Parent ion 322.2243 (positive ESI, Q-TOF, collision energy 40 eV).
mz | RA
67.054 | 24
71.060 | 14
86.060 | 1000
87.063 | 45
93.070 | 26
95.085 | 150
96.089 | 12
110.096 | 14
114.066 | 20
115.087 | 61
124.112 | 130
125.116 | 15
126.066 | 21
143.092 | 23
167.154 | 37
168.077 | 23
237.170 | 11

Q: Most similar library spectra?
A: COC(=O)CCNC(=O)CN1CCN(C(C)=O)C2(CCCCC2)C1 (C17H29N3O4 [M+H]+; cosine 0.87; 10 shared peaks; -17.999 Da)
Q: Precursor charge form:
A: [M+H]+
Q: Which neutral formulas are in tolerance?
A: C16H27N5O2 (+1.7 ppm), C13H28FN5O3 (-1.9 ppm), C15H32ClN3O2 (-4.0 ppm), C11H28ClN9 (+4.4 ppm), C11H25F2N9 (-9.6 ppm); 10 CHNOPSFCl formulas within 10 ppm
Q: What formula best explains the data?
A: C16H27N5O2
Q: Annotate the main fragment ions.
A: 167.154 C10H19N2+; 124.112 C8H14N+; 115.087 C5H11N2O+; 95.085 C7H11+; 86.060 C4H8NO+
Q: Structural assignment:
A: CC(=O)N1CCN(Cc2nc(N(C)C)no2)CC12CCCCC2
Q: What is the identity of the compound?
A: 1-(4-{[3-(dimethylamino)-1,2,4-oxadiazol-5-yl]methyl}-1,4-diazaspiro[5.5]undecan-1-yl)ethan-1-one
